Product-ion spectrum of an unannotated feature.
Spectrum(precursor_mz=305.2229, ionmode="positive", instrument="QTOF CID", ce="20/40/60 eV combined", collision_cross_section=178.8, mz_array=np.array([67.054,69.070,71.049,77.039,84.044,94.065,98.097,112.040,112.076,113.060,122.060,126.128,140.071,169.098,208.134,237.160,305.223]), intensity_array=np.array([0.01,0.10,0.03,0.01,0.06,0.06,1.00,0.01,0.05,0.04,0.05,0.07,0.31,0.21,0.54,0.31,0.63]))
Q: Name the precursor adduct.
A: [M+H]+
Q: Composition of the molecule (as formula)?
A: C18H28N2O2
Q: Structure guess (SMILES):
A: C=CCN(C(=O)C1CC(=O)N(C2CCCC2)C1)C1CCCC1
